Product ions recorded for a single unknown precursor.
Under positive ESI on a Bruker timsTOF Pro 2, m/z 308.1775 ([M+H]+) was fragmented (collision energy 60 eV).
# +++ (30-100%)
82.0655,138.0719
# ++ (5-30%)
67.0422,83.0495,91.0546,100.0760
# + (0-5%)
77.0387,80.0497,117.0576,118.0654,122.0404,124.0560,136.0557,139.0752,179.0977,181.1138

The [M+H]+ assignment implies a neutral mass of 308.1775 - 1.0073 = 307.1702 Da.
16 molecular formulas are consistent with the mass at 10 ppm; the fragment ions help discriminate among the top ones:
C17H26NO2P +0.4 ppm, 80%
C16H22FN3O2 +2.0 ppm, 100%
C16H25N3OS -5.2 ppm, 79%
C9H19F2N9O +7.0 ppm, 96%
C11H25N5O3S +7.9 ppm, 91%
Looks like C16H22FN3O2 is the answer: fragments fit, +2.0 ppm, RDBE 7.
Top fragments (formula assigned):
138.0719 C8H9FN+, loss of C8H14N2O2
100.0760 C5H10NO+, loss of C11H13FN2O
83.0495 C5H7O+, loss of C11H16FN3O
82.0655 C5H8N+, loss of C11H15FN2O2
67.0422 C4H5N+, loss of C12H18FN2O2
Fragment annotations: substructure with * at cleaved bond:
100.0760 *C1(N)CCC(O)C1
83.0495 *C1(*)CCC(O)C1
82.0655 *C1CCC(*)(N)C1
Confirmed: NC1(C(=O)N2CCN(c3ccccc3F)CC2)CCC(O)C1 (C16H22FN3O2).
